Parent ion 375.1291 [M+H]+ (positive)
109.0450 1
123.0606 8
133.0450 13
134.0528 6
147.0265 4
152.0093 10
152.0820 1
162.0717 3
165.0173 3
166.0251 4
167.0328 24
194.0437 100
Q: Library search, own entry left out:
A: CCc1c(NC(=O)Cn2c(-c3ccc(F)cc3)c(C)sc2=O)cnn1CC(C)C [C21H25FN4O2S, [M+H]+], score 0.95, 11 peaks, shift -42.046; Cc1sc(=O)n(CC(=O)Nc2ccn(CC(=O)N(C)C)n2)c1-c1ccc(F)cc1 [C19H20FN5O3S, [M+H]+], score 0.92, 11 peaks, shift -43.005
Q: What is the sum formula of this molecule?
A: C18H19FN4O2S
Q: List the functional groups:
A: amide; benzene ring; pyrazole; thiazole; aryl fluoride
Q: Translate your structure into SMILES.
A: CCc1nn(C)cc1NC(=O)Cn1c(-c2ccc(F)cc2)c(C)sc1=O
Q: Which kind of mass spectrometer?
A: Orbitrap ID-X
Q: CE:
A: 60% (normalized)
